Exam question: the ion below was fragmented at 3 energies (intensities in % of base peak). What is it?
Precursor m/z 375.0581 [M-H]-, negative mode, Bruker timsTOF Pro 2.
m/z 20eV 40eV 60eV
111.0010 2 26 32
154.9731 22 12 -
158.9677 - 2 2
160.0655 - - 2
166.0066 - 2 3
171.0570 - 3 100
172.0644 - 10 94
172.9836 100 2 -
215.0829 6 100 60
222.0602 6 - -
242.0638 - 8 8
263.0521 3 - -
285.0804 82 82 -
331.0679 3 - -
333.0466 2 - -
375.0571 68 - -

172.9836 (C7H6ClOS-) rules the low-energy spectrum, and 171.0570 (C10H7N2O-) rules the high-energy one.
{"fragments": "215.0829 C12H11N2O2-; 172.9836 C7H6ClOS-; 172.0644 C10H8N2O-; 171.0570 C10H7N2O-; 154.9731 C7H4ClS-; 111.0010 C6H4Cl-", "formula": "C18H17ClN2O3S", "smiles": "CC(=O)N1CCc2cc(NC(=O)CS(=O)c3ccc(Cl)cc3)ccc21", "name": "N-(1-acetyl-2,3-dihydro-1H-indol-5-yl)-2-(4-chlorobenzenesulfinyl)acetamide"}
